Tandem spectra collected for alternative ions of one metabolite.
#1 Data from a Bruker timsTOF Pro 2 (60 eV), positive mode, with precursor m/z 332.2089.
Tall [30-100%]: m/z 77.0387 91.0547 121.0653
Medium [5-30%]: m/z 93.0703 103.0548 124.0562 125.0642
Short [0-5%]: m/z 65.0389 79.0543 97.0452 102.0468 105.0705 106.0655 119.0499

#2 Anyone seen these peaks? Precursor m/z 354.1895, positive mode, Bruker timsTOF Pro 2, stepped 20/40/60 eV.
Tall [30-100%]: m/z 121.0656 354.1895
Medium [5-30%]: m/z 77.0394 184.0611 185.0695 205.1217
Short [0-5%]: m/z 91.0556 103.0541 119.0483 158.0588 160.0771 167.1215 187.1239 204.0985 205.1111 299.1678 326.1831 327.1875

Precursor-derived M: 331.2016 from 332.2089 as [M+H]+; 331.2003 from 354.1895 as [M+Na]+.
FORMULA: C17H25N5O2
FRAGMENTS: from the [M+Na]+ precursor, 184.0611 C9H6N5+, 121.0656 C8H9O+, 77.0394 C6H5+
SMILES: CCC1CN(c2nnnn2Cc2cccc(CO)c2)CC(CC)O1
